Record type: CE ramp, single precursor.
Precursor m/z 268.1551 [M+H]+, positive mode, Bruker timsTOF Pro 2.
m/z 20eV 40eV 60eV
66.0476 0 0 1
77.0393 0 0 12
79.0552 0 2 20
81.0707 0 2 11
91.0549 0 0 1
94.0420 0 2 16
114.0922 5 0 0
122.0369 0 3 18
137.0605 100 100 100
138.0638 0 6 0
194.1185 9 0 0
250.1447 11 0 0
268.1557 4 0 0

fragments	250.1447 C14H20NO3+; 137.0605 C8H9O2+; 122.0369 C7H6O2+; 94.0420 C6H6O+; 81.0707 C6H9+; 79.0552 C6H7+; 77.0393 C6H5+
formula	C14H21NO4
smiles	c1c(CC)oc(C(=O)N(CC)CC(C)C(=O)O)c1C
